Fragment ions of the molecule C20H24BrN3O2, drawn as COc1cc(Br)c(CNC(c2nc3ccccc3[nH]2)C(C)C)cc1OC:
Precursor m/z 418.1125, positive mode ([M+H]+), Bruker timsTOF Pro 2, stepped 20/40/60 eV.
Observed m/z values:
strong (>30%): 228.9868
medium (5-30%): 119.0614 173.1086 184.9604 300.0597 418.1132
weak (<5%): 107.0499 212.9554 401.0861
CCS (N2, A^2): 184.1
